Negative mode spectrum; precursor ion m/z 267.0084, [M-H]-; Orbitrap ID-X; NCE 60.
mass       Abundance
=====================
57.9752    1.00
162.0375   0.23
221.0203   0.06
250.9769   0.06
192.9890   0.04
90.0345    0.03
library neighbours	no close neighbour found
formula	C11H12N2S3
fragments	250.9769 C10H7N2S3-; 221.0203 C10H9N2S2-; 192.9890 C8H5N2S2-
smiles	CSc1nc2sc3c(c2c(=S)[nH]1)CCCC3
